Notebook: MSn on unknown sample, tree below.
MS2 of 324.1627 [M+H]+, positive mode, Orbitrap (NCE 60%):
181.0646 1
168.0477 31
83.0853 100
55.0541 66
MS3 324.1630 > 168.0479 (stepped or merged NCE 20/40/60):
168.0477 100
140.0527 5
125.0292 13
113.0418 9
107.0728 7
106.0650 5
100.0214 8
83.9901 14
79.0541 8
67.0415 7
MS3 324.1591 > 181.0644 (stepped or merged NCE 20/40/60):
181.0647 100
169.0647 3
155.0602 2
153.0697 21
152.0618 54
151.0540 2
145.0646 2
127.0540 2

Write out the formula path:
C17H26NO3S+ -(C9H16O2)-> C8H10NOS+
{"formula": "C17H25NO3S", "smiles": "CCOC(=O)c1cc(C(C)C)sc1NC(=O)C1CCCCC1"}
